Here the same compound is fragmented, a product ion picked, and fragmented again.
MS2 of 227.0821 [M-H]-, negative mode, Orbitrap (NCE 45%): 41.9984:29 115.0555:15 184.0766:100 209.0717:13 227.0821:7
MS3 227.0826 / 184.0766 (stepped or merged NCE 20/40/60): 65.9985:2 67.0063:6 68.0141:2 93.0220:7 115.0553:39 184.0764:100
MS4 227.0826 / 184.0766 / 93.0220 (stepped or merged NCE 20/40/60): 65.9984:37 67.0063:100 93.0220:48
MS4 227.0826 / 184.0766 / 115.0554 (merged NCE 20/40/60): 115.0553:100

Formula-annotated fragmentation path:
C13H11N2O2-, minus CHNO gives C12H10NO-, minus C7H7 gives C5H3NO-
formula: C13H12N2O2
np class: Alkaloids; Nicotinic acid alkaloids
smiles: NC(=O)c1c[nH]c(Cc2ccccc2)cc1=O
name: Aspernigrin A
reported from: Aspergillus niger
